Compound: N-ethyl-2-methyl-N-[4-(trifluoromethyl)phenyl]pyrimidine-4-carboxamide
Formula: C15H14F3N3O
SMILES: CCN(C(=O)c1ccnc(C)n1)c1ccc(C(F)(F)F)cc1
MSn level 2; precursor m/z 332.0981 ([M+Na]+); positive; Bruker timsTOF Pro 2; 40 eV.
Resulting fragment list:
strong (>30%): 194.074 [C9H11F2NNa+]
medium (5-30%): 95.061 140.027 138.012 166.042
weak (<5%): 159.104 84.080 128.025 153.036 158.098
CCS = 180.3
